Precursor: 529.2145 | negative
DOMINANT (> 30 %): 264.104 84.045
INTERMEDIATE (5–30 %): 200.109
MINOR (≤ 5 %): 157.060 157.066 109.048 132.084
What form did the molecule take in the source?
[2M-H]-
Elemental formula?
C14H16FNO3
Which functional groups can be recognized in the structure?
carboxylic acid, amide, benzene ring, aryl fluoride
Name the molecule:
1-{[1-(2-fluorophenyl)propan-2-yl]carbamoyl}cyclopropane-1-carboxylic acid
Candidate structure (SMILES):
C1(C(=O)O)(C(=O)NC(C)Cc2ccccc2F)CC1
Which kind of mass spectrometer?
Bruker timsTOF Pro 2
Energy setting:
40 eV
CCS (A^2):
223.7
